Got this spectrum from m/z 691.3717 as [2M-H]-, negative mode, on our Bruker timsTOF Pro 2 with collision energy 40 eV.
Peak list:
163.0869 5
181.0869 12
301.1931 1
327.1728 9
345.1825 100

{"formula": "C19H26N2O4", "name": "1-{[(3-acetamido-4-methylphenyl)carbamoyl]methyl}cycloheptane-1-carboxylic acid", "smiles": "C1CCCCCC1(CC(=O)Nc1ccc(C)c(NC(C)=O)c1)C(=O)O"}
